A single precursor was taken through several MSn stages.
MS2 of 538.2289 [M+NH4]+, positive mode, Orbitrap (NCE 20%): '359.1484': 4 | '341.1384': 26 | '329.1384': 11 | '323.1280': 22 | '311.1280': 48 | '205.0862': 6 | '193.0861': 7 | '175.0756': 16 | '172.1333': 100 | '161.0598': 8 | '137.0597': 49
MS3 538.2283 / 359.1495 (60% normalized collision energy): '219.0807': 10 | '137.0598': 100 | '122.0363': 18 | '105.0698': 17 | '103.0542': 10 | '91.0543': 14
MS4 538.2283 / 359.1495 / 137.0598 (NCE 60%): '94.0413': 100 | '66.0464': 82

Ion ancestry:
C26H36NO11+, minus C6H13NO5 gives C20H23O6+, minus C12H14O4 gives C8H9O2+
{"formula": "C26H32O11", "name": "Dehydrodiconiferyl alcohol 4-O-beta-D-glucopyranoside", "smiles": "COc1cc(C2Oc3c(OC)cc(C=CCO)cc3C2CO)ccc1OC1OC(CO)C(O)C(O)C1O", "reported_from": "Pedicularis torta, Pedicularis longiflora"}
